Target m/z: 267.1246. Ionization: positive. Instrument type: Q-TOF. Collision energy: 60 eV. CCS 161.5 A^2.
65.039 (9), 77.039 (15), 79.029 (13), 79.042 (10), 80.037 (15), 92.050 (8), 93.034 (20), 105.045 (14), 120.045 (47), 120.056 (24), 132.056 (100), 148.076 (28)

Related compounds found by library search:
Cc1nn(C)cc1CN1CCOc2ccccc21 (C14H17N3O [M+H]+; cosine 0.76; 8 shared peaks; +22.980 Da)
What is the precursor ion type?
[M+H]+
Formula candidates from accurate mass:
C15H14N4O (+2.1 ppm), C11H19FO6 (+2.8 ppm), C12H20F2O2S (+8.0 ppm); 18 CHNOPSFCl formulas within 10 ppm
Assigned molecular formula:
C15H14N4O
Which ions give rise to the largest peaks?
148.076 C9H10NO+, 132.056 C7H6N3+, 120.056 C6H6N3+, 120.045 C7H6NO+, 93.034 C6H5O+, 79.042 C5H5N+, 77.039 C6H5+, 65.039 C5H5+
Lost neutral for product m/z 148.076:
C6H5N3
Structure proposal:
c12ccccc1OCCN2Cc1cnc2cnccn12
Assigned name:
4-({imidazo[1,2-a]pyrazin-3-yl}methyl)-3,4-dihydro-2H-1,4-benzoxazine
